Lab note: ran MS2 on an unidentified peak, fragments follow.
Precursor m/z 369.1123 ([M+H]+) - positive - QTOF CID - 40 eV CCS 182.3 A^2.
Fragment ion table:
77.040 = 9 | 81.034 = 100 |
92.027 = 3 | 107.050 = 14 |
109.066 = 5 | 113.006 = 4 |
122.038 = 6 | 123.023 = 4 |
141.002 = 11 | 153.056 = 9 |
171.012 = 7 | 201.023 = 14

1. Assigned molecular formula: C16H20N2O6S
2. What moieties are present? amide; methoxy; sulfonamide; benzene ring; furan
3. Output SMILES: COc1cccc(OC)c1S(=O)(=O)N(C)CC(=O)NCc1ccco1
